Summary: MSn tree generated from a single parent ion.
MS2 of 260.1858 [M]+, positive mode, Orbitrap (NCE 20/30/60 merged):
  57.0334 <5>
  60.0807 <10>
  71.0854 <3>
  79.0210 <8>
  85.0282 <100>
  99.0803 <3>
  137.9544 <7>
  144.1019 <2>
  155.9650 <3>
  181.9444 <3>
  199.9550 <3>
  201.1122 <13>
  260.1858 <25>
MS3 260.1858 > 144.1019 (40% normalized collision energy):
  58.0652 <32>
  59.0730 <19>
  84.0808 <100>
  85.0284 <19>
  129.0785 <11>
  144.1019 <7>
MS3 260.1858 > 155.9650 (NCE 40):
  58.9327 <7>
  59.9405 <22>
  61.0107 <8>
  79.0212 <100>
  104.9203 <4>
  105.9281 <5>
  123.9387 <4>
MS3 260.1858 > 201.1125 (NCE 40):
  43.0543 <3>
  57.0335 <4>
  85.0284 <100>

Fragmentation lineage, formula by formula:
C13H26NO4+ -(C6H12O2)-> C7H14NO2+
C13H26NO4+ -(C3H9N)-> C10H17O4+
{"formula": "C13H26NO4+", "smiles": "C[N+](C)(C)CC(CC(=O)O)OC(=O)CCCCC", "name": "(R)-3-CARBOXY-2-(HEXANOYLOXY)-N,N,N-TRIMETHYLPROPAN-1-AMINIUM", "reported_from": "Homo sapiens"}
